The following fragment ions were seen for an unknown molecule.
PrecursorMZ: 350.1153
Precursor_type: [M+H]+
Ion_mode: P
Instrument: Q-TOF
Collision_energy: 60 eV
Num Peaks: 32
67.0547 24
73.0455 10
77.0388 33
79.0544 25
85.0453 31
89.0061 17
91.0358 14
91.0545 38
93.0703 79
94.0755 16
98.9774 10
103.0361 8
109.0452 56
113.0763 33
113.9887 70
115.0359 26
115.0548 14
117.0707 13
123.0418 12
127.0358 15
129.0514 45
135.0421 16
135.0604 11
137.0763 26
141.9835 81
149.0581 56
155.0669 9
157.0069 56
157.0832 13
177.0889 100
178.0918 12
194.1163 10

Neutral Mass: 349.1072
Precursor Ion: C14H19F3N3O2S+
Fragments: 177.0889 C9H12F3+; 149.0581 C7H8F3+; 141.9835 C4H2N2O2S+; 113.9887 C3H2N2OS+; 93.0703 C7H9+
Formula: C14H18F3N3O2S
Rdbe: 6
Groups: methoxy, urea, piperidine, pyrrolidine, thiazole, trifluoromethyl
Smiles: COc1cnc(NC(=O)N2C3CCC2CC(CC(F)(F)F)C3)s1
